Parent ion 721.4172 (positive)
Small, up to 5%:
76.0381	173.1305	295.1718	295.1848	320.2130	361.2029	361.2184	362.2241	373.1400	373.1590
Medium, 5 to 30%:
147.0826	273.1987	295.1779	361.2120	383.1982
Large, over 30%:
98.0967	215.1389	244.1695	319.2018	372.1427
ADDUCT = [2M+H]+
FORMULA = C20H28N2O4
FRAGMENTS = 244.1695 C16H22NO+; 215.1389 C10H19N2O3+; 98.0967 C6H12N+
SMILES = C1(N(CC(=O)O)C(C)=O)CCCN(C(=O)CCCc2ccccc2)CC1
INSTRUMENT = Bruker timsTOF Pro 2
COLLISION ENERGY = 60 eV
CCS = 264.9
